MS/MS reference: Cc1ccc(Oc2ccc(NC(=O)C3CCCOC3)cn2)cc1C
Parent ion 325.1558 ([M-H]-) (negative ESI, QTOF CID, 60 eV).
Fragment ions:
Mz = [136.027, 135.020, 121.066, 108.032];
i = [2, 100, 7, 79];
annotation = ["C6H4N2O2-", "C6H3N2O2-", "C8H9O-", "C5H4N2O-"]
Collision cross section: 215.7
